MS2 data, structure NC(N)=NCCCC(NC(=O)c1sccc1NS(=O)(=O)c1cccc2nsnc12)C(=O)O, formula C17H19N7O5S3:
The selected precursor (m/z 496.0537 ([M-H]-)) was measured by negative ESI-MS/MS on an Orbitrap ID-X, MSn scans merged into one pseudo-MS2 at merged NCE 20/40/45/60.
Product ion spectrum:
57.975 7
91.030 10
114.056 5
119.025 16
131.082 9
135.002 24
150.997 33
153.012 15
198.013 10
198.964 8
199.083 6
229.984 11
232.000 56
295.962 5
410.041 4
496.052 100
